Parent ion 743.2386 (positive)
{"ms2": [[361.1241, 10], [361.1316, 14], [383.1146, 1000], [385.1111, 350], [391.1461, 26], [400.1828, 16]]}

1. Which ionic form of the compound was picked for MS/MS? [2M+Na]+
2. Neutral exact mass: 360.1241
3. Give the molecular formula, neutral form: C19H21ClN2O3
4. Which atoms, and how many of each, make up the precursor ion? C38H42Cl2N4NaO6+
5. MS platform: Bruker timsTOF Pro 2
6. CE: 20/40/60 eV combined
7. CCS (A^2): 267.3
